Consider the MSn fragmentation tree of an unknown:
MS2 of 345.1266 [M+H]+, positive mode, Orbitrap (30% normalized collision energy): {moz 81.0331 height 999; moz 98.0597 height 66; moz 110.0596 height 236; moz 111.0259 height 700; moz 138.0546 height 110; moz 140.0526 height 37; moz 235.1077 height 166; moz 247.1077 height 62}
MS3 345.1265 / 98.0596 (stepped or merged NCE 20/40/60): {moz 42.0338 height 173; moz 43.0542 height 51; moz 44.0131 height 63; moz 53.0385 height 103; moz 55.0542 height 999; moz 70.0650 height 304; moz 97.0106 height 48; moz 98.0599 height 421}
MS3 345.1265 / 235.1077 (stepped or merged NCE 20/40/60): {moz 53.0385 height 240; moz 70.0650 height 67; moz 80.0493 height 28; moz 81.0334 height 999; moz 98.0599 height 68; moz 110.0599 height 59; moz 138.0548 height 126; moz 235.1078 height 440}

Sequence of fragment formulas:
C18H21N2O3S+, minus C13H13NO2S gives C5H8NO+
C18H21N2O3S+, minus C6H6S gives C12H15N2O3+
{"formula": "C18H20N2O3S", "smiles": "Cc1noc(C)c1CC(=O)N(CCc1cccs1)Cc1ccoc1"}
